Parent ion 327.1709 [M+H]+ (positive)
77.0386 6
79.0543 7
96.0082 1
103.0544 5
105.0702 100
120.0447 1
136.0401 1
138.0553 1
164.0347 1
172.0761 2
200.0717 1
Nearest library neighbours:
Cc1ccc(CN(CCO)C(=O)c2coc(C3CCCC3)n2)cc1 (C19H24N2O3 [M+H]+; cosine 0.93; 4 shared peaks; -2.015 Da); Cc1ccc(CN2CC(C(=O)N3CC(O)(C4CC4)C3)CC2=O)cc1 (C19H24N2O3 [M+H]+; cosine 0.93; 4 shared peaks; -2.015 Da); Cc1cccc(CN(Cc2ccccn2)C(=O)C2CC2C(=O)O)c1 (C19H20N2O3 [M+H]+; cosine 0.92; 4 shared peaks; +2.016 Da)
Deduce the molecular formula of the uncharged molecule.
C19H22N2O3
Give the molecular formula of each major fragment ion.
105.0702 C8H9+, 103.0544 C8H7+, 79.0543 C6H7+, 77.0386 C6H5+
Motif-indicating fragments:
77.0386 = phenyl
Q: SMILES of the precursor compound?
Cc1cccc(CN(C(=O)c2ncoc2C2CCCO2)C2CC2)c1
Instrument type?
Bruker timsTOF Pro 2
Energy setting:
40 eV
CCS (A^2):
175.8
